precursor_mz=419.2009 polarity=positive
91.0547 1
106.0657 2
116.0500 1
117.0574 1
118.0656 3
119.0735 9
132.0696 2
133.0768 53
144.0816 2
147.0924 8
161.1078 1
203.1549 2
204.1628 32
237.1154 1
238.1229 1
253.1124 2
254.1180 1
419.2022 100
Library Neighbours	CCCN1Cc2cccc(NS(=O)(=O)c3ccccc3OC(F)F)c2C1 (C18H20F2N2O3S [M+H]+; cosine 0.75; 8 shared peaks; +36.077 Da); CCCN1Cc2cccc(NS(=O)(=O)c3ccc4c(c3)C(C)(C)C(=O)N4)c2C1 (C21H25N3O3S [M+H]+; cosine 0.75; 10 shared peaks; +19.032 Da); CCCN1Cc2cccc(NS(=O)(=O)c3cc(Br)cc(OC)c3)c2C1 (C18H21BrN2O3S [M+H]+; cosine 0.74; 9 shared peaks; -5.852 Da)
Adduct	[M+H]+
Formula	C22H30N2O4S
Rdbe	9
Name	4,5-dimethoxy-2-methyl-N-[2-(3-methylbutyl)-2,3-dihydro-1H-isoindol-4-yl]benzene-1-sulfonamide
Smiles	COc1cc(C)c(S(=O)(=O)Nc2cccc3c2CN(CCC(C)C)C3)cc1OC
Instrument	Bruker timsTOF Pro 2
Collision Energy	20/40/60 eV combined
Ccs	201.7
